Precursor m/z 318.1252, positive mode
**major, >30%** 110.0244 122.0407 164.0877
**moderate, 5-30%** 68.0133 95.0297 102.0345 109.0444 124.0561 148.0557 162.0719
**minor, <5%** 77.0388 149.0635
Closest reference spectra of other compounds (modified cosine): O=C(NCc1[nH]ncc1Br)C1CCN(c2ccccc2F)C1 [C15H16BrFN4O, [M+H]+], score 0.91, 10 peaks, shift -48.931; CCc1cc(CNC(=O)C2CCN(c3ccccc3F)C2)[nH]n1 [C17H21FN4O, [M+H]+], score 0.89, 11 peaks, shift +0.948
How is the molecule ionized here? [M+H]+
From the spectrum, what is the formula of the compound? C16H16FN3O3
Telltale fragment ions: 109.0444 = fluorobenzyl, 77.0388 = phenyl
Proposed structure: Cc1ocnc1C(=O)NC1CCCN(c2ccccc2F)C1=O
Instrument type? Bruker timsTOF Pro 2
Collision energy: 60 eV
CCS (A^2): 169.4
